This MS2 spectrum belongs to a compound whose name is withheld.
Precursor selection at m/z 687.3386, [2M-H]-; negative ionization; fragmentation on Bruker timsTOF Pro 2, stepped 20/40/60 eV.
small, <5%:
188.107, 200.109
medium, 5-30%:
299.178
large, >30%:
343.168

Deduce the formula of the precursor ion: C38H47N4O8-
What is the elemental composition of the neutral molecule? C19H24N2O4
Rings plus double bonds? 9
What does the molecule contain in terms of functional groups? carboxylic acid; amide; lactam; benzene ring; piperidine
Identify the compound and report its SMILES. O=C(O)C1CCN(C(=O)c2ccc(CN3CCCCC3=O)cc2)CC1
